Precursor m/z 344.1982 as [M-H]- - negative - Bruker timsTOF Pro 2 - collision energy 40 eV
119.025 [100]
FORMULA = C19H27N3O3
FRAGMENTS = 119.025 C6H3N2O-
SMILES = CCC(C)(C)C(O)C(=O)NC1CCC(Oc2ccc(C#N)cn2)CC1
